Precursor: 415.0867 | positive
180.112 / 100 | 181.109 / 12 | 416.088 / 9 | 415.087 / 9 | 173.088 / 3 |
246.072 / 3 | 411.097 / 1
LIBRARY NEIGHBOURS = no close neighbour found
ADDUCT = [M+Na]+
CANDIDATE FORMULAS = C17H20N4O3S2 (-0.5 ppm), C10H18F2N4O10 (-4.1 ppm), C16H25ClN2O3S2 (-5.2 ppm), C15H19F2N2O6P (+6.6 ppm), C14H21ClF4N2O2S (+6.7 ppm); 190 CHNOPSFCl formulas within 10 ppm
FORMULA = C17H20N4O3S2
SMILES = C1CCN(C(=O)c2ccsc2NC(=O)c2cccs2)CCN1CC(N)=O
INSTRUMENT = Bruker timsTOF Pro 2
COLLISION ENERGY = 40 eV
CCS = 274.6
